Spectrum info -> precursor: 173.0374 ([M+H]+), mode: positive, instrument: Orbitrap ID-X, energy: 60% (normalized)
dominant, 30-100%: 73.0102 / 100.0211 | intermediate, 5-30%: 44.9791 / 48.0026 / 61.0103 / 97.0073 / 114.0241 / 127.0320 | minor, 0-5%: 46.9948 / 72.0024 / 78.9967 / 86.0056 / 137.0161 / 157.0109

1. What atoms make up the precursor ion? C6H9N2O2S+
2. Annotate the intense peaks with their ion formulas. 137.0161 C6H5N2S+, 127.0320 C5H7N2S+, 114.0241 C4H6N2S+, 100.0211 C4H6NS+, 86.0056 C3H4NS+
3. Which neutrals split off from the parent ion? H4O2 (two waters) to 137.0161, CH2O2 (formic acid (or H2O + CO)) to 127.0320
4. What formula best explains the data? C6H8N2O2S
5. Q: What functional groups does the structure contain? carboxylic acid, aniline nitrogen, thiazole
6. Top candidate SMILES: s1cc(C)nc1NCC(=O)O
7. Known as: 2-[(4-methyl-1,3-thiazol-2-yl)amino]acetic acid
